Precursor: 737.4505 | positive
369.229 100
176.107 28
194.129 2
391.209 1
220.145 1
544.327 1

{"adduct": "[2M+H]+", "formula": "C21H28N4O2", "fragments": "369.229 C21H29N4O2+; 176.107 C11H14NO+", "groups": "amide; urea; benzene ring; piperidine", "smiles": "CCC(=O)Nc1ccc(C(C)NC(=O)N2CCC(n3cccc3)CC2)cc1", "instrument": "Bruker timsTOF Pro 2", "collision_energy": "20 eV", "ccs": "274.7"}
